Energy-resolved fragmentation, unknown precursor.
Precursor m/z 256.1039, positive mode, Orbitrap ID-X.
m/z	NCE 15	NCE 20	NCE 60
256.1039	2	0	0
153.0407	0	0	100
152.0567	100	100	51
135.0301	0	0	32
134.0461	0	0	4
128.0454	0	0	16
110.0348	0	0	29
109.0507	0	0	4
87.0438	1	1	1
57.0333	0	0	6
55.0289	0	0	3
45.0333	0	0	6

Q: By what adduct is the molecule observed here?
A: [M+H]+
Q: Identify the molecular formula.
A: C9H13N5O4
Q: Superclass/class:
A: Purines and purine derivatives
Q: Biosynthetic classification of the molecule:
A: Alkaloids; Pseudoalkaloids; pteridine alkaloids
Q: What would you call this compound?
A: Ganciclovir
Q: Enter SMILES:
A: Nc1nc(=O)c2ncn(COC(CO)CO)c2[nH]1
Q: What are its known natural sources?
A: Homo sapiens, Acremonium persicinum
